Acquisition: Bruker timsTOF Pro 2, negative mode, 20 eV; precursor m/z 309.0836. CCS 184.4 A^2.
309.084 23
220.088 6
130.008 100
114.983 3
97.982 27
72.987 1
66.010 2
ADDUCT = [M-H]-
CANDIDATE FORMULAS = C12H22O5S2 (0.0 ppm), C10H16F2N4O3S (-0.8 ppm), C13H15FN4O2S (+2.9 ppm); 59 CHNOPSFCl formulas within 10 ppm
FORMULA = C13H15FN4O2S
PRECURSOR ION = C13H14FN4O2S-
FRAGMENTS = 130.008 C3H4N3OS-, 97.982 C2N3S-
RDBE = 8
NAME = 1-[2-(3-fluorophenyl)propan-2-yl]-3-(5-methoxy-1,3,4-thiadiazol-2-yl)urea
SMILES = COc1nnc(NC(=O)NC(C)(C)c2cccc(F)c2)s1
